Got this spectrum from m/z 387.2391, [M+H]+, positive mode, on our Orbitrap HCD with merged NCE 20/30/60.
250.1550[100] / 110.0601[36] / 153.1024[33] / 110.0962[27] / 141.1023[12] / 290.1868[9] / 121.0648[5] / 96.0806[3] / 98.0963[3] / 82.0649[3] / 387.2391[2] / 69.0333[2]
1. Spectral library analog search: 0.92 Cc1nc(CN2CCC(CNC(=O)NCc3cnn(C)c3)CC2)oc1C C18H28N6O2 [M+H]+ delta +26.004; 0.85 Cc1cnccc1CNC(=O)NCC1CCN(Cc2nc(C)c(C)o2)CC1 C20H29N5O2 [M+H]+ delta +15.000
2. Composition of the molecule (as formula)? C21H30N4O3
3. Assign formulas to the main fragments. 250.1550 C13H20N3O2+, 153.1024 C8H13N2O+, 110.0601 C6H8NO+
4. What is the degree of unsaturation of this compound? 9
5. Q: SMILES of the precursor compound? Cc1nc(CN2CCC(CNC(=O)NCc3cccc(CO)c3)CC2)oc1C
